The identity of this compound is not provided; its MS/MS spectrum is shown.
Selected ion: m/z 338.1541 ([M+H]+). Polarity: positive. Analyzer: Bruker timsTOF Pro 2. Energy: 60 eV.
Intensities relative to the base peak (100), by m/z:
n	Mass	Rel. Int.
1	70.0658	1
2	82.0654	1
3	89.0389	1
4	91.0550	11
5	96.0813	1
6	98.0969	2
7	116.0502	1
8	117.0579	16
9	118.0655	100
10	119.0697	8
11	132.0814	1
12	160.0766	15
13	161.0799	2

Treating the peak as [M+H]+ leaves a neutral of 338.1541 - 1.0073 = 337.1468 Da.
Accurate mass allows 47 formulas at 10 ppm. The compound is C16H23N3O3S (+2.4 ppm, 7 rings plus double bonds).
Fragment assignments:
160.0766 C10H10NO+, loss of C6H14N2O2S
118.0655 C8H8N+, loss of C8H16N2O3S
117.0579 C8H7N+, loss of C8H17N2O3S
91.0550 C7H7+, loss of C9H17N3O3S; benzyl/tropylium
Answer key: 1-[6-({2-[(methylamino)methyl]pyrrolidin-1-yl}sulfonyl)-2,3-dihydro-1H-indol-1-yl]ethan-1-one (C16H23N3O3S); SMILES CNCC1CCCN1S(=O)(=O)c1ccc2c(c1)N(C(C)=O)CC2
